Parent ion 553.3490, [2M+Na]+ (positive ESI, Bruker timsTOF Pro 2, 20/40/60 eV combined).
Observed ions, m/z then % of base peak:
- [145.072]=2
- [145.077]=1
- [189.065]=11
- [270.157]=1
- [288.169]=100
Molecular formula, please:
C14H23N3O2
Exercise: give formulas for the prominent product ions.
288.169 C14H23N3NaO2+; 189.065 C10H9N2O2+
How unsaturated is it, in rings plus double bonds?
5
Inferred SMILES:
CC(C)CC(CO)NC(=O)c1cc(N(C)C)ccn1
